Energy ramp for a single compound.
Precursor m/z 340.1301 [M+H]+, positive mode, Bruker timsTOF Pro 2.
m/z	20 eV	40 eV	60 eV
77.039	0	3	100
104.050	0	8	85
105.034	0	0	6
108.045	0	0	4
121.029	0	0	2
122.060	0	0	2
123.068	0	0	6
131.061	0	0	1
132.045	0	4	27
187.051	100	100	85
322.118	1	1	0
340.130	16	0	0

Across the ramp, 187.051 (C10H7N2O2+) is the base peak at the low end and 77.039 (C6H5+) at the high end.
1. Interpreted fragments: 187.051 C10H7N2O2+; 132.045 C8H6NO+; 104.050 C7H6N+; 77.039 C6H5+
2. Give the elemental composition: C18H17N3O4
3. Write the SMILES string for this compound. O(C)c1cc(NC(=O)c2nn(-c3ccccc3)cc2O)ccc1OC
4. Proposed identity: N-(3,4-dimethoxyphenyl)-4-hydroxy-1-phenyl-1H-pyrazole-3-carboxamide
